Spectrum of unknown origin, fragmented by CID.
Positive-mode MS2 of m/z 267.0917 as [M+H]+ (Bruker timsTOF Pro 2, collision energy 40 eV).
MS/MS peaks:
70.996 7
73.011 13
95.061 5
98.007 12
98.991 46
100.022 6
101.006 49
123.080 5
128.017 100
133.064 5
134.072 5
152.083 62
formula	C11H14N4O2S
smiles	COc1nscc1CN(C)c1nccc(CO)n1
